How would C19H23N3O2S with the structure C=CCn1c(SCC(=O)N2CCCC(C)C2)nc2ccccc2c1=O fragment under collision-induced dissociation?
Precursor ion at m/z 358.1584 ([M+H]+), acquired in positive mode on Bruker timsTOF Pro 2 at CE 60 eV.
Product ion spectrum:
{"mz": 132.045, "i": 100}
{"mz": 77.039, "i": 9} (C6H5+)
{"mz": 162.001, "i": 9} (C8H4NOS+)
{"mz": 98.097, "i": 7} (C6H12N+)
{"mz": 219.022, "i": 7} (C10H7N2O2S+)
{"mz": 105.034, "i": 7} (C7H5O+)
{"mz": 191.027, "i": 6} (C9H7N2OS+)
{"mz": 104.050, "i": 6} (C7H6N+)
